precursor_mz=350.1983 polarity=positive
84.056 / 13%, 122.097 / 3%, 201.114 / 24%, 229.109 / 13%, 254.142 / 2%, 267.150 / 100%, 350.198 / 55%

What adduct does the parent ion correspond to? [M+H]+
Monoisotopic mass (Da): 349.1903
Chemical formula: C20H23N5O
Annotated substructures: amide, aniline nitrogen, benzene ring
Structure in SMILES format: CCN(C(=O)Cc1ccc(NCc2ncnn2C)cc1)c1ccccc1
MS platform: Bruker timsTOF Pro 2
Collision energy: 20 eV
CCS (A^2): 184.6
